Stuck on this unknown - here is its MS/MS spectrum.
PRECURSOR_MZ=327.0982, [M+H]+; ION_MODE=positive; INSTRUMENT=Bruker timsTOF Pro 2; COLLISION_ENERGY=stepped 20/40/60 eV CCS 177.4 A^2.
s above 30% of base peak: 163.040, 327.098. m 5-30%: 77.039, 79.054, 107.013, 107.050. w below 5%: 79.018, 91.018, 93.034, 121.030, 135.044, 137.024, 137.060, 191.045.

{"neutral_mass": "326.0903", "precursor_ion": "C17H15N2O5+", "fragments": "191.045 C9H7N2O3+, 163.040 C9H7O3+, 137.060 C8H9O2+, 135.044 C8H7O2+, 107.050 C7H7O+, 107.013 C6H3O2+, 79.054 C6H7+, 77.039 C6H5+", "formula": "C17H14N2O5", "smiles": "Cn1c(=O)oc2cc(NC(=O)c3cccc4c3OCCO4)ccc21"}
